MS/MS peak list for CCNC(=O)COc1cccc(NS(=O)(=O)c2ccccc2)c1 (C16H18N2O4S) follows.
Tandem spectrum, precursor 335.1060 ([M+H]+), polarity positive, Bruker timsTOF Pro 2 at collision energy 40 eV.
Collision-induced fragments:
Mz = np.array([77.0389,86.0608,93.0577,108.0450,109.0530,120.0450,121.0529,122.0606,141.0010,149.0475,180.0822,183.0683,184.0756,196.0765])
RelativeIntensity = np.array([100.0,9.7,13.0,17.7,51.0,6.1,30.3,13.5,18.0,25.6,9.0,10.3,20.6,16.6])
Ion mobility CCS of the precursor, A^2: 174.0
